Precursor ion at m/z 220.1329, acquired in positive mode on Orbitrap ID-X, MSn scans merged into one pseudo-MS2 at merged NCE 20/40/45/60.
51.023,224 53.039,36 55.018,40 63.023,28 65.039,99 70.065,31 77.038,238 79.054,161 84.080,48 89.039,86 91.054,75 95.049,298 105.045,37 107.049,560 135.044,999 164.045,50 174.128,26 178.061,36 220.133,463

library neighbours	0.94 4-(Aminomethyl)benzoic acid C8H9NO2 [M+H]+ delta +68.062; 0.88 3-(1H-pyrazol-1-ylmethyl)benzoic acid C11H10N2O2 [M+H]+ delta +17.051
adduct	[M+H]+
neutral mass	219.1259
formula	C13H17NO2
diagnostic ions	91.054 = benzyl/tropylium; 84.080 = tetrahydropyridinium (piperidine type); 77.038 = phenyl
rdbe	6
smiles	O=C(O)c1cccc(CN2CCCCC2)c1
